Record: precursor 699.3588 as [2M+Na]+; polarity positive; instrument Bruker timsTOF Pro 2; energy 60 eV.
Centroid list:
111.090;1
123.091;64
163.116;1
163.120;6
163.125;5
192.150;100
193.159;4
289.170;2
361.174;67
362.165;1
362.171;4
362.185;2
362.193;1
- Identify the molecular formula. C18H22N6O
- Output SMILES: Cc1nn(C)c(C)c1C1CCCN1Cc1nc(-c2ccccn2)no1
